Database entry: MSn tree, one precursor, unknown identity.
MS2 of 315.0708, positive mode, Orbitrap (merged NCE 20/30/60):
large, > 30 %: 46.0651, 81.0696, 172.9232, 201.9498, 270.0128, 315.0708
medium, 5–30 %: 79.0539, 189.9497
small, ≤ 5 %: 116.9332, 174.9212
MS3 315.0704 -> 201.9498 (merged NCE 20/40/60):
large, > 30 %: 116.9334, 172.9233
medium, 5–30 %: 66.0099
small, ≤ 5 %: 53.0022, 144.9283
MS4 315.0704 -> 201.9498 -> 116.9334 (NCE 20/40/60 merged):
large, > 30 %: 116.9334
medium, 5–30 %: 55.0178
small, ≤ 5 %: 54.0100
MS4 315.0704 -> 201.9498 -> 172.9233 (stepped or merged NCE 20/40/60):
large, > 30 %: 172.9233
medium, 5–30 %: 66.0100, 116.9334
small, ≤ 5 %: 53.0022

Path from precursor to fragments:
C13H20BrN2O2+ -(C7H15N)-> C6H5BrNO2+ -(C3H3NO2)-> C3H2Br+
C13H20BrN2O2+ -(C7H15N)-> C6H5BrNO2+ -(CH3N)-> C5H2BrO2+
adduct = [M+H]+
formula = C13H19BrN2O2
smiles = CN(C)C1(CNC(=O)c2ccc(Br)o2)CCCC1
